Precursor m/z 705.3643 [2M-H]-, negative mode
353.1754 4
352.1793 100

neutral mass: 353.1852
formula: C19H23N5O2
precursor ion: C38H45N10O4-
instrument: Bruker timsTOF Pro 2
collision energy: stepped 20/40/60 eV
ccs: 259.6
